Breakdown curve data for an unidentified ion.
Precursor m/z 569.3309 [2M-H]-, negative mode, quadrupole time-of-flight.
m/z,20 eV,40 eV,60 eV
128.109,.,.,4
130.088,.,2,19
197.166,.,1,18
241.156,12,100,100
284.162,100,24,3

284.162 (C13H22N3O4-) is most intense at low collision energy but is overtaken by 241.156 (C12H21N2O3-) at high collision energy.
{"fragments": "284.162 C13H22N3O4-, 241.156 C12H21N2O3-, 197.166 C11H21N2O-, 130.088 C6H12NO2-", "formula": "C13H23N3O4", "smiles": "CC(C)CC(NC(=O)C1CCCN(C(N)=O)C1)C(=O)O"}
